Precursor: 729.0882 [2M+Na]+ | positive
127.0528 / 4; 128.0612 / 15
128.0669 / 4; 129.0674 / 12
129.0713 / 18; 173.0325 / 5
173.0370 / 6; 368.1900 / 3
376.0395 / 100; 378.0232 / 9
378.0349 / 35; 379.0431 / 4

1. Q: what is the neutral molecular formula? C16H16ClNO4S
2. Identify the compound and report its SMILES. O=C(c1cccc(Cl)c1)N(Cc1ccco1)C1CCS(=O)(=O)C1
3. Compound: 3-chloro-N-(1,1-dioxo-1lambda6-thiolan-3-yl)-N-[(furan-2-yl)methyl]benzamide
4. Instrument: Bruker timsTOF Pro 2
5. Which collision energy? 60 eV
6. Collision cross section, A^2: 257.1
